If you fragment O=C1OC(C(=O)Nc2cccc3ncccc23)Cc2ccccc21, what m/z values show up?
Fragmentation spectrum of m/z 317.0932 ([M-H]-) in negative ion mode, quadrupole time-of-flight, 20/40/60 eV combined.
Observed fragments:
273.1038 [1000]; 143.0619 [638]; 182.0487 [119]; 317.0937 [91]; 167.0617 [56]; 169.0407 [51]
CCS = 172.9
